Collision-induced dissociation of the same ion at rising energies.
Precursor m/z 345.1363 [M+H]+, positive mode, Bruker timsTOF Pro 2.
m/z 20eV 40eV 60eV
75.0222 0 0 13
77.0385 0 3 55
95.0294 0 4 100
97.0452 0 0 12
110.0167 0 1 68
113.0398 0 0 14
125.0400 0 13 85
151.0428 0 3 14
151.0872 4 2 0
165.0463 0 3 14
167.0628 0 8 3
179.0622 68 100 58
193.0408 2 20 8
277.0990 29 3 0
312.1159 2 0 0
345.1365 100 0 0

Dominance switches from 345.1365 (C17H18FN4O3+) to 95.0294 (C6H4F+) across the collision energy range.
Composition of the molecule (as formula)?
C17H17FN4O3
Suggested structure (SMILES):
COc1cc(-c2noc(C3OCCC3Cn3ccnc3)n2)ccc1F
Name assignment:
3-(4-fluoro-3-methoxyphenyl)-5-[(2S,3S)-3-[(1H-imidazol-1-yl)methyl]oxolan-2-yl]-1,2,4-oxadiazole
